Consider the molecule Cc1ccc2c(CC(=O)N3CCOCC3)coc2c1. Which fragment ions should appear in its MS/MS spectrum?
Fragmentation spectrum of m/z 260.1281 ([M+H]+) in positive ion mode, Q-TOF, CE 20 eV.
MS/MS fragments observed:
           m/z    intensidade     atribuição
        88.076            624       C4H10NO+
       114.056            374       C5H8NO2+
       145.066            629        C10H9O+
       173.061             61       C11H9O2+
       260.129           1000     C15H18NO3+
